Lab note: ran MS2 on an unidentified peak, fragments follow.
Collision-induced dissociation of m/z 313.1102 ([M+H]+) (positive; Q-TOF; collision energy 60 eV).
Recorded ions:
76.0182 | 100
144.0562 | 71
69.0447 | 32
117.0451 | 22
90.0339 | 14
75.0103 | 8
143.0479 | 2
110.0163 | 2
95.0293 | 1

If [M+H]+ is correct, the neutral compound is 313.1102 - 1.0073 = 312.1029 Da.
There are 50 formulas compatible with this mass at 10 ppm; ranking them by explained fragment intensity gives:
C9H13FN10S -0.1 ppm, 100%
C13H14F2N4O3 -1.5 ppm, 100%
C16H13FN4O2 +2.1 ppm, 100%
C11H14ClFN8 +4.9 ppm, 100%
C16H16N4OS -5.0 ppm, 100%
Fragments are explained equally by C16H13FN4O2 and C9H13FN10S; identified formula C16H13FN4O2 (+2.1 ppm, RDBE 12).
Peak-by-peak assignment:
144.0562 C8H6N3+, loss of C8H8FNO2
90.0339 C6H4N+, loss of C10H10FN3O2
76.0182 C5H2N+, loss of C11H12FN3O2
69.0447 C3H5N2+, loss of C13H9FN2O2
Each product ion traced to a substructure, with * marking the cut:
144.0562 *c1cc(-n2cccn2)ccn1
76.0182 *c1ccnc(*)c1
69.0447 *n1cccn1
Record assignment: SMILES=COc1ccc(F)c(NC(=O)c2cc(-n3cccn3)ccn2)c1; formula=C16H13FN4O2
